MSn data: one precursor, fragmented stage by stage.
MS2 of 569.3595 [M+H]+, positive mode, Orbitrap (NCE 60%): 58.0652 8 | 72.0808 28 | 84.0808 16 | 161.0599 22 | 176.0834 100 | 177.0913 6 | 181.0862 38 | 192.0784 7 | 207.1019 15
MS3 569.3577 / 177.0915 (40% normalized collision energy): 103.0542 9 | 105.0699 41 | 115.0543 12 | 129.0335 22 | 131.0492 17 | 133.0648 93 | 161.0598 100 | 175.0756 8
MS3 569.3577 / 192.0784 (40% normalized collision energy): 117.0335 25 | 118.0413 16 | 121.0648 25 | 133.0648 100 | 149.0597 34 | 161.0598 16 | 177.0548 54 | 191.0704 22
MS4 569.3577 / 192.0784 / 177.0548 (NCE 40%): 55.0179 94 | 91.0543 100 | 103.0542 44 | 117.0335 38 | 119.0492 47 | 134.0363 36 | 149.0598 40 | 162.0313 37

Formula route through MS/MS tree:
C33H49N2O6+, minus C22H36N2O4 gives C11H13O2+
C33H49N2O6+, minus C22H37N2O3 gives C11H12O3+, minus CH3 gives C10H9O3+
{"formula": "C33H48N2O6", "smiles": "C1CCN(CCCC=Cc2cc(OC)c(OC)c(OC)c2)CCN1CCCC=Cc1cc(OC)c(OC)c(OC)c1"}
